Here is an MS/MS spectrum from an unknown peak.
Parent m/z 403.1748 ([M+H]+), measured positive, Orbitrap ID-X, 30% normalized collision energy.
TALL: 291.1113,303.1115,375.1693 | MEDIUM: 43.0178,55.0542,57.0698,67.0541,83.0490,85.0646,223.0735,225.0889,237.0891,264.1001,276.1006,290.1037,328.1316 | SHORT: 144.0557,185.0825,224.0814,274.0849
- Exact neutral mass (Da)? 402.1665
- Give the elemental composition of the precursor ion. C19H19N10O+
- Assign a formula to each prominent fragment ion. 67.0541 C5H7+, 57.0698 C4H9+, 55.0542 C4H7+
- m/z 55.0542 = C4H7+
- Product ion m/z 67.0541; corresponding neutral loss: C14H12N10O
- Key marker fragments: 57.0698 = butyl cation
- MolecularFormula: C19H18N10O
- How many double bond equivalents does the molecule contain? 16
- What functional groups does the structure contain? aniline nitrogen, benzene ring, pyrazole, pyrimidine
- Identify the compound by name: GCN2-IN-1
- Inferred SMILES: c12ccc(-n3nnc4cnc(Nc5cnn(C6CCOCC6)c5)nc43)cc1[nH]nc2
